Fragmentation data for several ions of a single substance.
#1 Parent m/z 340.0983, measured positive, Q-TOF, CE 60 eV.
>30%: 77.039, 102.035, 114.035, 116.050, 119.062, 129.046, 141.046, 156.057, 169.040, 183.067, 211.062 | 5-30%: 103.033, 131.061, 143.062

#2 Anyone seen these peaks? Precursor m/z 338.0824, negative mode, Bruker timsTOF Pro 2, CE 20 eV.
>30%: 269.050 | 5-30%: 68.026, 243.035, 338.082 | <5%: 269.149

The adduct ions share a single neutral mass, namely 339.0910 from 340.0983 as [M+H]+, 339.0897 from 338.0824 as [M-H]-.
Formula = C15H13N7OS
Fragments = from the [M-H]- precursor, 269.050 C13H9N4OS-, 243.035 C11H7N4OS-, 68.026 C2H2N3-
Smiles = O=c1[nH]c(SCCn2cncn2)nc2c1cnn2-c1ccccc1
